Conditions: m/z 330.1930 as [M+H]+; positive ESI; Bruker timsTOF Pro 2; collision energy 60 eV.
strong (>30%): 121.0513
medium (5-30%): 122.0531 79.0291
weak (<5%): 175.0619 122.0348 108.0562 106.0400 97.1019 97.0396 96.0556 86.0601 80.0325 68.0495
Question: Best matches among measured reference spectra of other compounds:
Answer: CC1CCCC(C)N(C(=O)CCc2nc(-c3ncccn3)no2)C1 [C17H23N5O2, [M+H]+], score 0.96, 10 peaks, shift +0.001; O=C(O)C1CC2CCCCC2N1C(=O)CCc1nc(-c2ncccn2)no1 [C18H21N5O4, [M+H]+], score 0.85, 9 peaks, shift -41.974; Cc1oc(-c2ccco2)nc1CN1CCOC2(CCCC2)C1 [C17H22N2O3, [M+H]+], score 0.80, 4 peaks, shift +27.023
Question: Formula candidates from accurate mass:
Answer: C12H26F3N5S (-1.1 ppm), C17H23N5O2 (+1.7 ppm), C12H21F2N9 (-9.3 ppm); 26 CHNOPSFCl formulas within 10 ppm
Question: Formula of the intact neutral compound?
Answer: C17H23N5O2
Question: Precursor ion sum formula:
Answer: C17H24N5O2+
Question: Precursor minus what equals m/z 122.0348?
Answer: C12H20N2O
Question: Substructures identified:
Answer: amide, pyrimidine
Question: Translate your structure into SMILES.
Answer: c1(-c2noc(CCC(=O)N(C)C3CCCCC3C)n2)ncccn1
